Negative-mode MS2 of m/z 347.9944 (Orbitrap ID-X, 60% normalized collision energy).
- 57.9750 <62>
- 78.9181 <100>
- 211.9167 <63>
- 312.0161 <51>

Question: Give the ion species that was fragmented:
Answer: [M+Cl]-
Question: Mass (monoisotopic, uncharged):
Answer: 313.0248
Question: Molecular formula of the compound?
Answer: C12H16BrN3S
Question: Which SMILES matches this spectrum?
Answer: C1CN(C(=S)Nc2ccc(Br)cc2)CCN1C
Question: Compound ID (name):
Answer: N-(4-bromophenyl)-4-methylpiperazine-1-carbothioamide
